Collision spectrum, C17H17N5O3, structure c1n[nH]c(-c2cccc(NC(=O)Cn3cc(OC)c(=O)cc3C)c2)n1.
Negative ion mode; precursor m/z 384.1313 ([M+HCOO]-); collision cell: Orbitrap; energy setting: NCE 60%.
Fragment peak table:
mz,intensity
44.998,3
61.988,10
123.032,25
136.040,3
137.047,11
138.055,9
157.064,6
158.059,51
159.067,46
163.027,7
164.035,3
169.051,9
171.056,5
173.082,4
178.050,10
185.046,45
199.062,100
264.088,6
265.096,8
280.120,11
